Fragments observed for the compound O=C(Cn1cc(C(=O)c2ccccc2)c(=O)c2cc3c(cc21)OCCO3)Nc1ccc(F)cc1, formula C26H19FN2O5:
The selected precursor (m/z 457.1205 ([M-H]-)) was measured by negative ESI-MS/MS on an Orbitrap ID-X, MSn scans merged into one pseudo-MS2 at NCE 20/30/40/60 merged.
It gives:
**Dominant, over 30%** 320.091 [C19H14NO4-]	264.065 [C16H10NO3-]	306.075 [C18H12NO4-]	250.049 [C15H8NO3-]	236.070 [C15H10NO2-]	457.118 [C26H18FN2O5-]
**Intermediate, 5 to 30%** 159.032	346.070 [C20H12NO5-]
